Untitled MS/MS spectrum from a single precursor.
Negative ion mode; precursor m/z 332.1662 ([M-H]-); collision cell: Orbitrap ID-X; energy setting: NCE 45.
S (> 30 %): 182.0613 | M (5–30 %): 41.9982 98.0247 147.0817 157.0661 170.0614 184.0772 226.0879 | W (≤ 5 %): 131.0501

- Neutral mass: 333.1729
- Which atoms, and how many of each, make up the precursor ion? C22H22NO2-
- Annotated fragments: 226.0879 C14H12NO2-, 184.0772 C12H10NO-, 182.0613 C12H8NO-, 170.0614 C11H8NO-, 157.0661 C11H9O-, 147.0817 C10H11O-, 98.0247 C4H4NO2-, 41.9982 CNO-
- Annotation, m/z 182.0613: C12H8NO-
- Which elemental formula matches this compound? C22H23NO2
- Connectivity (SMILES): CC(O)(CCc1ccccc1)CNC(=O)c1cccc2ccccc12
